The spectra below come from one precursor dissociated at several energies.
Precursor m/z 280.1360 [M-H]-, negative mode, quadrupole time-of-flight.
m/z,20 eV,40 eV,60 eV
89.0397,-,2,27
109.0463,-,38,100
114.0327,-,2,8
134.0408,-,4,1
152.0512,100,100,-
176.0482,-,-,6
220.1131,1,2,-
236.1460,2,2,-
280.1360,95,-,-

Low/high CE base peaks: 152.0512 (C8H7FNO-) / 109.0463 (C7H6F-).
{"fragments": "152.0512 C8H7FNO-, 109.0463 C7H6F-, 89.0397 C7H5-", "formula": "C15H20FNO3", "smiles": "CCC(CC)(CC(=O)O)NC(=O)c1ccc(F)cc1C"}
